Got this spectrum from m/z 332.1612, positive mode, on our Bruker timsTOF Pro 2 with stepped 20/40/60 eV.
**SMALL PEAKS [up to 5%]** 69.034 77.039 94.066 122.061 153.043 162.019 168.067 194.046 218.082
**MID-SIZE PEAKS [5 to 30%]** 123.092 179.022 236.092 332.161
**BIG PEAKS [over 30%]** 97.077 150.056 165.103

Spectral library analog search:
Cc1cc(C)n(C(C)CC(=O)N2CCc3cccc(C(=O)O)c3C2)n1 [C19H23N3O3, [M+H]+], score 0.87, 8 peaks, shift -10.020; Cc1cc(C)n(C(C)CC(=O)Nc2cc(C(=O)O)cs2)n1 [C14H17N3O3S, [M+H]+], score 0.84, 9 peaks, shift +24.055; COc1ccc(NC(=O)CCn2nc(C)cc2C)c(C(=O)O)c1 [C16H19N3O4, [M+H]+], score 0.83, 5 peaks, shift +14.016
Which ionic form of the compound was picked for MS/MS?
[M+H]+
Which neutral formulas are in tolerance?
C17H27ClFNS (+0.7 ppm), C17H21N3O4 (+2.2 ppm), C12H22ClN7O2 (+4.7 ppm), C11H22N7O3P (+5.3 ppm), C14H25N3O4S (-8.0 ppm); 44 CHNOPSFCl formulas within 10 ppm
Assigned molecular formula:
C17H21N3O4
The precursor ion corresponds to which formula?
C17H22N3O4+
Assigned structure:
COc1cc(C(=O)O)ccc1NC(=O)CC(C)n1nc(C)cc1C
